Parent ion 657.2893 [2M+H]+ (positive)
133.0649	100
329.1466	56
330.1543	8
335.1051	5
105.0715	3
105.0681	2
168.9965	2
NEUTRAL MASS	328.1399
FORMULA	C16H19F3N2O2
SMILES	Cc1cccc(C)c1C(=O)N(C)C1CCN(CC(F)(F)F)C1=O
INSTRUMENT	Bruker timsTOF Pro 2
COLLISION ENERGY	20/40/60 eV combined
CCS	251.8
